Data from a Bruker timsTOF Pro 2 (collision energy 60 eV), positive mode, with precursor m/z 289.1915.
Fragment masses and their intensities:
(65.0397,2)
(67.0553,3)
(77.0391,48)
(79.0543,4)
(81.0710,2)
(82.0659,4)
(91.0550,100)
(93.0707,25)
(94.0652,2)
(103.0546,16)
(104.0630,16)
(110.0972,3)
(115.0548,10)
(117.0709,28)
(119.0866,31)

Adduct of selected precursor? [M+H]+
Suggest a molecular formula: C17H24N2O2
Annotated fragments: 119.0866 C9H11+; 117.0709 C9H9+; 93.0707 C7H9+; 91.0550 C7H7+; 77.0391 C6H5+
Translate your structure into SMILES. c1ccc(CC)c(CNC(=O)NCC2CC3CCC2O3)c1
